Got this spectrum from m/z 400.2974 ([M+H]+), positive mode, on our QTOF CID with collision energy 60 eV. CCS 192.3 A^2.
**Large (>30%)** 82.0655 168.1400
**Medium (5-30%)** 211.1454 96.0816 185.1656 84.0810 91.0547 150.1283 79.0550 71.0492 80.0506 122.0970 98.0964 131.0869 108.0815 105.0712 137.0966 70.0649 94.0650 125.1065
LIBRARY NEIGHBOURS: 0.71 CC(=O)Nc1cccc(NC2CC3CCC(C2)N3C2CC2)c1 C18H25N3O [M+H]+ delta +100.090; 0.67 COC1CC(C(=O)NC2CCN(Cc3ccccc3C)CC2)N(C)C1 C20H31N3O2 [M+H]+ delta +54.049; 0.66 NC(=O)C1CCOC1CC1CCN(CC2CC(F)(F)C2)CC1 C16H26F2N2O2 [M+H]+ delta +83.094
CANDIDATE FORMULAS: C21H38FN3O3 (+1.0 ppm), C24H37N3O2 (+3.9 ppm), C22H36F3N3 (+10.0 ppm); 24 CHNOPSFCl formulas within 10 ppm
FORMULA: C24H37N3O2
SMILES: CC1(C)CCC(CNC(=O)N2CCC(C3OCCCC3N)CC2)c2ccccc21
